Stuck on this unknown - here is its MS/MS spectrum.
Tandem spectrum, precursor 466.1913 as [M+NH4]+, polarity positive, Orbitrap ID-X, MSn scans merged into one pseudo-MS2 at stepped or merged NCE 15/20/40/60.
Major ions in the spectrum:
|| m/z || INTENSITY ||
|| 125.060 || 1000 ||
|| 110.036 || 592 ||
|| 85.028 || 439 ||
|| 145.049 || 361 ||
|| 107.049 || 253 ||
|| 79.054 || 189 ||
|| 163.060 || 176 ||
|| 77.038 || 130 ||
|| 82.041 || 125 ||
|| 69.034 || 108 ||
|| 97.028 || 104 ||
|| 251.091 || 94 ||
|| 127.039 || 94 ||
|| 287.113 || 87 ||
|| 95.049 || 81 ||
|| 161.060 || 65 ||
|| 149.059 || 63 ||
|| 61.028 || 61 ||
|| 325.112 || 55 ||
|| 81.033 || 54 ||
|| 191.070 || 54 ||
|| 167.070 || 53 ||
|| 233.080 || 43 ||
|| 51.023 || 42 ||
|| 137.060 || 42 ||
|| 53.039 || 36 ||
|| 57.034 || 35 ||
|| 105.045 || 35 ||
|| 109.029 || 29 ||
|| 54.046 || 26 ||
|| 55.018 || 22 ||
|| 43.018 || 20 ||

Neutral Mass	448.1581
Fragments	145.049 C6H9O4+; 125.060 C7H9O2+; 110.036 C6H6O2+; 107.049 C7H7O+; 85.028 C4H5O2+
Diagnostic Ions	77.038 = phenyl
Formula	C19H28O12
Rdbe	6
Class	Organooxygen compounds
Groups	phenol, alcohol, glycoside, benzene ring
Smiles	Cc1cc(O)cc(OC2OC(COC3OC(CO)C(O)C(O)C3O)C(O)C(O)C2O)c1
Name	Orcinol gentiobioside
Reported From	Curculigo orchioides, Curculigo breviscapa
